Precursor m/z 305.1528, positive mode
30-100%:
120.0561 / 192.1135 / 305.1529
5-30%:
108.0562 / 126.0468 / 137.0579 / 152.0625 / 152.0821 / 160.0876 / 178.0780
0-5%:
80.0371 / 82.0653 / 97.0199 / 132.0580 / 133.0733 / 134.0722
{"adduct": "[M+H]+", "candidate_formulas": "C14H17FN6O (+2.4 ppm), C10H22F2N2O6 (+3.1 ppm), C14H25O5P (+5.1 ppm), C9H17F5N6 (+6.7 ppm), C13H24F4OS (-9.5 ppm); 30 CHNOPSFCl formulas within 10 ppm", "formula": "C14H17FN6O", "fragments": "192.1135 C10H14N3O+, 178.0780 C9H9FN3+, 152.0821 C7H10N3O+, 152.0625 C7H7FN3+, 126.0468 C5H5FN3+, 120.0561 C6H6N3+, 108.0562 C5H6N3+, 82.0653 C5H8N+", "smiles": "COC1CC(CNc2ncc(F)cn2)N(c2ccncn2)C1", "instrument": "Bruker timsTOF Pro 2", "collision_energy": "stepped 20/40/60 eV", "ccs": "169.1"}
